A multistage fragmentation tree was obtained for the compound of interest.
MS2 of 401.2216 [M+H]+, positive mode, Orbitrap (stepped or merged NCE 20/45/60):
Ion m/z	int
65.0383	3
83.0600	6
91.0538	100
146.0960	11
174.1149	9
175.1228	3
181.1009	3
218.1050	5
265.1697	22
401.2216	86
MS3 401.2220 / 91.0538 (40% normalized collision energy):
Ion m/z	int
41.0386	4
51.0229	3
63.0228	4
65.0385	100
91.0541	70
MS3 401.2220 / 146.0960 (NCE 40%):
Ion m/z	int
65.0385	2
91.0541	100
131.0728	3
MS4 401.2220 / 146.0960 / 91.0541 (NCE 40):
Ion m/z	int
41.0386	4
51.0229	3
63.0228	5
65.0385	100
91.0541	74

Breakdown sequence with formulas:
C26H29N2O2+, minus C19H22N2O2 gives C7H7+
C26H29N2O2+, minus C16H17NO2 gives C10H12N+, minus C3H5N gives C7H7+
Question: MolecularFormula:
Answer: C26H28N2O2
Question: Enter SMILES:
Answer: O=C(OCc1ccccc1)C1CN(Cc2ccccc2)CCN1Cc1ccccc1
